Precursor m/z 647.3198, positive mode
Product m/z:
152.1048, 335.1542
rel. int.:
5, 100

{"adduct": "[2M+Na]+", "formula": "C16H22F2N2O2", "smiles": "O=C(NCCc1ccc(F)cc1F)N1CCCCC1CCO", "instrument": "Bruker timsTOF Pro 2", "collision_energy": "stepped 20/40/60 eV", "ccs": "242.5"}
